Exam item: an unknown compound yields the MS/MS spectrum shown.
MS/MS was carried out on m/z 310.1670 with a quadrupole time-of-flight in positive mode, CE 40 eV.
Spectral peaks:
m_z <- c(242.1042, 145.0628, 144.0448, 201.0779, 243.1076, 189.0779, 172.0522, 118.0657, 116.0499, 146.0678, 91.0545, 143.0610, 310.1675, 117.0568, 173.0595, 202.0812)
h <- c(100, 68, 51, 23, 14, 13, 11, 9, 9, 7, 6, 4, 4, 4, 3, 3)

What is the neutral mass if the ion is [M+H]+? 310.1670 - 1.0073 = 309.1597 Da.
Formula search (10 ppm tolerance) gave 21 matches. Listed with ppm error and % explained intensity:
C14H20FN5O2 -1.2 ppm, 35%
C17H19N5O +2.5 ppm, 67%
C13H24FNO6 +3.1 ppm, 38%
C17H27NS2 +4.0 ppm, 49%
C17H27NS2 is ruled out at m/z 143.0610, a fragment that C17H19N5O explains as C9H7N2+.
The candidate C17H19N5O wins on explained fragment intensity; error +2.5 ppm, RDBE 11.
Given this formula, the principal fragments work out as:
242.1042 C12H12N5O+, loss of C5H8
201.0779 C10H9N4O+, loss of C7H11N
189.0779 C9H9N4O+, loss of C8H11N
172.0522 C9H6N3O+, loss of C8H14N2
143.0610 C9H7N2+, loss of C8H13N3O
118.0657 C8H8N+, loss of C9H12N4O
91.0545 C7H7+, loss of C10H13N5O
Parts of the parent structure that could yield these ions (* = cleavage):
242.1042 *N(CCC#N)C(=O)c1ccc(-n2ccnn2)cc1
201.0779 *CN(*)C(=O)c1ccc(-n2ccnn2)cc1
189.0779 *N(*)C(=O)c1ccc(-n2ccnn2)cc1
172.0522 *C(=O)c1ccc(-n2ccnn2)cc1
We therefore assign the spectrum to CC(C1CC1)N(CCC#N)C(=O)c1ccc(-n2ccnn2)cc1, a compound of formula C17H19N5O.
